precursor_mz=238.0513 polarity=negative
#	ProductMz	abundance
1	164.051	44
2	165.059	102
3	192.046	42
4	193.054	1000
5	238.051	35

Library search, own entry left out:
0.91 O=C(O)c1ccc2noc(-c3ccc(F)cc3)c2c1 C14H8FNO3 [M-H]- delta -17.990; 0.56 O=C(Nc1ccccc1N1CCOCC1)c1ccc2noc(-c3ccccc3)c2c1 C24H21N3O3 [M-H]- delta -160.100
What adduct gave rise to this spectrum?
[M-H]-
Which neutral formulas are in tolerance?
C6H11ClFN5O2 (+0.2 ppm), C14H9NO3 (+1.4 ppm), C9H18ClNS2 (+6.9 ppm), C8H11F2NO5 (-8.2 ppm); 18 CHNOPSFCl formulas within 10 ppm
What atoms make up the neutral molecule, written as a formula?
C14H9NO3
Which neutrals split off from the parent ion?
CH2O2 (formic acid (or H2O + CO)) to 192.046
Candidate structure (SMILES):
O=C(O)c1ccc2noc(-c3ccccc3)c2c1
Q: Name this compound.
3-phenyl-2,1-benzoxazole-5-carboxylic acid
Instrument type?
Bruker timsTOF Pro 2
Collision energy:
20/40/60 eV combined
CCS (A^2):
157.3
